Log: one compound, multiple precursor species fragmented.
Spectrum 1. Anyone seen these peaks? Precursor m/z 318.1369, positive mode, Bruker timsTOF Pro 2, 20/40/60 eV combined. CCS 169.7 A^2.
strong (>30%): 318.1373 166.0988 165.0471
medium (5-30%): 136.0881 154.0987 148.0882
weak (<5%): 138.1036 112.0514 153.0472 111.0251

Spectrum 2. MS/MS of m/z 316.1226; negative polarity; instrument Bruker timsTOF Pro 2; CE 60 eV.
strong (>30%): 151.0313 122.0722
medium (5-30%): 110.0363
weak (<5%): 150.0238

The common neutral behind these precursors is 317.1296 from 318.1369 as [M+H]+, 317.1299 from 316.1226 as [M-H]-.
FORMULA: C15H16FN5O2
FRAGMENTS: from the [M+H]+ precursor, 165.0471 C8H6FN2O+; 153.0472 C7H6FN2O+
SMILES: Fc1cccc2nc(NCC3CCOC3c3nnc(C)[nH]3)oc12
NAME: 7-fluoro-N-{[(2S,3S)-2-(5-methyl-4H-1,2,4-triazol-3-yl)oxolan-3-yl]methyl}-1,3-benzoxazol-2-amine
